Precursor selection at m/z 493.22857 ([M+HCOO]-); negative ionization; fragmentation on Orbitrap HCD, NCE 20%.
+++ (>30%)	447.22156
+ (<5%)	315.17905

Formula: C21H36O10
Class: Lipids and lipid-like molecules > Prenol lipids > Terpene glycosides
Smiles: CC1(C)C2CCC(COC3OC(COC4OCC(O)(CO)C4O)C(O)C(O)C3O)C1C2
